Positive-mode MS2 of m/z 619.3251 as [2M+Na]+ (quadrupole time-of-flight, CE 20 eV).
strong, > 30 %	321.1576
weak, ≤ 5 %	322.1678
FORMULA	C18H22N2O2
FRAGMENTS	321.1576 C18H22N2NaO2+
